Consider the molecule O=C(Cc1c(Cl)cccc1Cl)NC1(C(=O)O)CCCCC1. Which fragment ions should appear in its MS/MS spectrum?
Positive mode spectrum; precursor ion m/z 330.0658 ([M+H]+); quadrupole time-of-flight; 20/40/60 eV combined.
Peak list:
# mass/charge,norm. int.,label
79.0546,2,C6H7+
81.0702,8,C6H9+
98.0973,100,C6H12N+
123.0004,4,C7H4Cl+
144.1029,16,C7H14NO2+
158.9772,42,C7H5Cl2+
284.0608,24,C14H16Cl2NO+
330.0664,2,C15H18Cl2NO3+
Ion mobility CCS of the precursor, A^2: 163.9
